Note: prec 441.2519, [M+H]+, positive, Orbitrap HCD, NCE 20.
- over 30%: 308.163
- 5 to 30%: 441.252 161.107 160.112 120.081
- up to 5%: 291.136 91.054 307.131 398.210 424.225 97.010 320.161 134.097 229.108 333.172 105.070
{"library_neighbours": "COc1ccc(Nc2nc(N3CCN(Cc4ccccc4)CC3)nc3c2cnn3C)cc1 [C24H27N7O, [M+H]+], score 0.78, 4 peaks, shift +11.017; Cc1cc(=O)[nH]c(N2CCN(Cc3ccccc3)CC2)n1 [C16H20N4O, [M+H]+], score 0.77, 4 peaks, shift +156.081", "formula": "C25H28N8", "fragments": "308.163 C16H18N7+; 291.136 C16H15N6+; 161.107 C10H13N2+; 160.112 C11H14N+; 120.081 C8H10N+; 91.054 C7H7+", "rdbe": "16", "smiles": "NCc1cccc(CNc2ncnc3c(N4CCN(Cc5ccccc5)CC4)ncnc23)c1"}
